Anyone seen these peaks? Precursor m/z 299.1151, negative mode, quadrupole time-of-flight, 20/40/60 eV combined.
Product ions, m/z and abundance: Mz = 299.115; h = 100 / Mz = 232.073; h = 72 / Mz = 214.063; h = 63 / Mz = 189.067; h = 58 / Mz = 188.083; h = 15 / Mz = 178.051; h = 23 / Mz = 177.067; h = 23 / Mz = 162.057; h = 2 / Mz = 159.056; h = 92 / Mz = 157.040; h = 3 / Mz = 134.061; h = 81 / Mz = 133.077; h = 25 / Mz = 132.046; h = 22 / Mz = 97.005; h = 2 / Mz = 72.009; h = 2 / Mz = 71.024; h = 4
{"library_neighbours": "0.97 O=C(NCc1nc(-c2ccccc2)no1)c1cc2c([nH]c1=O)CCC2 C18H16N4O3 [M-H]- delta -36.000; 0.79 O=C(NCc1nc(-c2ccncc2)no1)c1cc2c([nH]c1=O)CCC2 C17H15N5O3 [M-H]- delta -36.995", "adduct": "[M-H]-", "neutral_mass": "300.1222", "formula": "C15H16N4O3", "fragments": "189.067 C10H9N2O2-, 177.067 C9H9N2O2-, 159.056 C9H7N2O-, 134.061 C8H8NO-, 133.077 C8H9N2-", "smiles": "O=C(NCc1nc(C2CC2)no1)c1cc2c([nH]c1=O)CCC2", "name": "N-[(3-cyclopropyl-1,2,4-oxadiazol-5-yl)methyl]-2-oxo-1H,2H,5H,6H,7H-cyclopenta[b]pyridine-3-carboxamide"}
